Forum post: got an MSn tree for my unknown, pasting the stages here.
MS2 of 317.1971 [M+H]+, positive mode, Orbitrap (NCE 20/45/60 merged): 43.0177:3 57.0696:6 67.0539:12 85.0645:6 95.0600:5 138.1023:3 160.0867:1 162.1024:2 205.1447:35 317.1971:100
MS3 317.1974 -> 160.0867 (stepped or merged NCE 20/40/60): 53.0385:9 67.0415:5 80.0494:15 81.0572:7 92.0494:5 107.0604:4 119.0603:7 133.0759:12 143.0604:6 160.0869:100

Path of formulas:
C17H25N4O2+ -(C8H15NO2)-> C9H10N3+
{"formula": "C17H24N4O2", "smiles": "Cc1ccc(N2CC3CN(C(=O)C4CCOCC4)CC3C2)nn1"}
